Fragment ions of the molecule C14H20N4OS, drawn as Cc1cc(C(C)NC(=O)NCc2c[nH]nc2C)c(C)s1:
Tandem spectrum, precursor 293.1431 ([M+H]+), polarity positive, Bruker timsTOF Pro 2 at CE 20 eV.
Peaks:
83.0615 16 C4H7N2+
95.0615 5 C5H7N2+
138.0669 18 C6H8N3O+
139.0589 100 C8H11S+
293.1434 2 C14H21N4OS+
